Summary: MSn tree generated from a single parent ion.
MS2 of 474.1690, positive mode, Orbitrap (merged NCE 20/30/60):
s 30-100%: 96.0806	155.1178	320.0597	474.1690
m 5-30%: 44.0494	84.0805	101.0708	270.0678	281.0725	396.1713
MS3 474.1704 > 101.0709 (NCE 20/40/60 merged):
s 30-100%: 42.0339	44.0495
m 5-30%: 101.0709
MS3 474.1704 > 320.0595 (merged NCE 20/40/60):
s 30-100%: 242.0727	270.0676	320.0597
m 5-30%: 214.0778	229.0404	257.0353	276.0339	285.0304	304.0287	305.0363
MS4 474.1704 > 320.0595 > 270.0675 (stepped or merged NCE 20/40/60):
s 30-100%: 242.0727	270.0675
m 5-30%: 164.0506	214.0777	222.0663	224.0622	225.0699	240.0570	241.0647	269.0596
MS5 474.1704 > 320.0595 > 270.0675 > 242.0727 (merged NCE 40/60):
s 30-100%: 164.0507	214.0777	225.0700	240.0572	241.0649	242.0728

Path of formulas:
C23H26ClFN5O3+ -(C19H17ClFN3O2)-> C4H9N2O+
C23H26ClFN5O3+ -(C8H14N2O)-> C15H12ClFN3O2+ -(CH3Cl)-> C14H9FN3O2+ -(CO)-> C13H9FN3O+
- Selected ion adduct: [M+H]+
- Based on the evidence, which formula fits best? C23H25ClFN5O3
- 2D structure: CNC(=O)CN1CCC(Oc2cc3c(Nc4cccc(Cl)c4F)ncnc3cc2OC)CC1
- Structure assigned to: Sapitinib
